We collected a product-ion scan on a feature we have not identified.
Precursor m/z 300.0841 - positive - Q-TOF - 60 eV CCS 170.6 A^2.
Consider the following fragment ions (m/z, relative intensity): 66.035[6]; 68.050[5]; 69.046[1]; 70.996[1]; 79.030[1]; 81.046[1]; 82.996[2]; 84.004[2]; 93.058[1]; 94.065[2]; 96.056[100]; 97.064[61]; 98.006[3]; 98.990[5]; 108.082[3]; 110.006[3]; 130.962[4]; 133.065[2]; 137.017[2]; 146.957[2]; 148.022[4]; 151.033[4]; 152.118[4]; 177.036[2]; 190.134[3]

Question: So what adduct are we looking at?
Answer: [M+H]+
Question: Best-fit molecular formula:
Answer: C12H17N3O2S2
Question: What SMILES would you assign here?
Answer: CC(C)(C)Cc1cc(NS(=O)(=O)c2cccs2)n[nH]1
